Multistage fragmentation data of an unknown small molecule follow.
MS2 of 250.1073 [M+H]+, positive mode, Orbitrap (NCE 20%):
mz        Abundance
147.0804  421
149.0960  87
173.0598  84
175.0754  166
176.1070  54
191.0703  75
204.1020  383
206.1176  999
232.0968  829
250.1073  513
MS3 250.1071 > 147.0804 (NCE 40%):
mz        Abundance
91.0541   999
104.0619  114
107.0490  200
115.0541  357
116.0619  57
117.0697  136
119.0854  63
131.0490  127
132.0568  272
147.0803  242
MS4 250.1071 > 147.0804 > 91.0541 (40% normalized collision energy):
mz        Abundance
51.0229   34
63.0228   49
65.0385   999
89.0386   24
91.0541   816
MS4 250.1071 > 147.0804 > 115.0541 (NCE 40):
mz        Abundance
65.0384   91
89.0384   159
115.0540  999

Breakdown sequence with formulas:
C13H16NO4+ -(C3H5NO3)-> C10H11O+ -(C3H4O)-> C7H7+
C13H16NO4+ -(C3H5NO3)-> C10H11O+ -(CH4O)-> C9H7+
{"formula": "C13H15NO4", "smiles": "COc1ccc(C2C(C(=O)O)CC(=O)N2C)cc1"}
